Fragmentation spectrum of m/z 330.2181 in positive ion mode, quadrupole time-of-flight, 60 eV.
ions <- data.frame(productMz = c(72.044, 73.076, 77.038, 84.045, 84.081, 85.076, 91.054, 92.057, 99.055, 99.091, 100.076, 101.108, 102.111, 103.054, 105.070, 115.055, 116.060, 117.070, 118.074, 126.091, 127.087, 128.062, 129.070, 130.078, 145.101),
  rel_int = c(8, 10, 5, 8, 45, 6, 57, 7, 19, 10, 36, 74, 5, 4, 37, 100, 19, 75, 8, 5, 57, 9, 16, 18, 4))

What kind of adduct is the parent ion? [M+H]+. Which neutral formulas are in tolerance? C19H27N3O2 (+1.5 ppm), C9H25F2N9O2 (+2.7 ppm), C14H28ClN7 (+4.1 ppm), C17H26F3N3 (+8.9 ppm); 19 CHNOPSFCl formulas within 10 ppm. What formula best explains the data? C19H27N3O2. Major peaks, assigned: 117.070 C9H9+; 115.055 C9H7+; 101.108 C5H13N2+. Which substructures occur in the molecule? amide; urea; benzene ring. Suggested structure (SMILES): CC(=O)N1CCCN(C(=O)NCC2(c3ccccc3C)CC2)CC1. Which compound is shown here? 4-acetyl-N-{[1-(2-methylphenyl)cyclopropyl]methyl}-1,4-diazepane-1-carboxamide.
